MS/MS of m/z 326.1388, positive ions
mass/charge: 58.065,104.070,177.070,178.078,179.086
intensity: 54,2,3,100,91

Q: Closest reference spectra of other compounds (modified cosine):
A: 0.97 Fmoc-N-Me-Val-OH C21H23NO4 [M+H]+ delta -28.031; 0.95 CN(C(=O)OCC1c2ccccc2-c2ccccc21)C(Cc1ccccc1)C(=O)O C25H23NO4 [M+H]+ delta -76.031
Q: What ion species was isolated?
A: [M+H]+
Q: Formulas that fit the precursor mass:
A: C19H19NO4 (+0.4 ppm), C11H20F5NO4 (+0.8 ppm), C7H19F4N7OS (+2.2 ppm), C14H22F3NO2S (-2.5 ppm); 21 CHNOPSFCl formulas within 5 ppm
Q: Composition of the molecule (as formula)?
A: C19H19NO4
Q: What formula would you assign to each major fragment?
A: 179.086 C14H11+; 178.078 C14H10+; 58.065 C3H8N+
Q: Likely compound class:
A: Fluorenes
Q: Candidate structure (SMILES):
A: CC(C(=O)O)N(C)C(=O)OCC1c2ccccc2-c2ccccc21
Q: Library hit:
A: Fmoc-N-Me-Ala-OH
Q: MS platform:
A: Orbitrap ID-X
Q: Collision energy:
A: NCE 60%
